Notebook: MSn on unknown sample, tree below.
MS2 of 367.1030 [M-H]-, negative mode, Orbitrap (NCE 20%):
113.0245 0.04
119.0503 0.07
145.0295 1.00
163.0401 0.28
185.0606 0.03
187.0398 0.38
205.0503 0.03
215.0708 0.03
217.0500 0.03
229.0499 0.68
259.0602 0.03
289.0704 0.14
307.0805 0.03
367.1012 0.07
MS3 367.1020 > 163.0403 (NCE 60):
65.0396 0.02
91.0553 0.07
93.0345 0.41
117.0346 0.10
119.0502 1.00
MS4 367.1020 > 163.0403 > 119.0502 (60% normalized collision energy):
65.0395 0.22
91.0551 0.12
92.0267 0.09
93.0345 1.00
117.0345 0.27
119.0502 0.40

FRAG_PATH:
C17H19O9- -(C8H12O6)-> C9H7O3- -(CO2)-> C8H7O-
- Give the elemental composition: C17H20O9
- What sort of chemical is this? Cinnamic acids and derivatives / Hydroxycinnamic acids and derivatives
- Name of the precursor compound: [4-acetyloxy-2,5-dihydroxy-6-(hydroxymethyl)oxan-3-yl] (E)-3-(4-hydroxyphenyl)prop-2-enoate
- Candidate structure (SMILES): CC(=O)OC1C(O)C(CO)OC(O)C1OC(=O)C=Cc1ccc(O)cc1
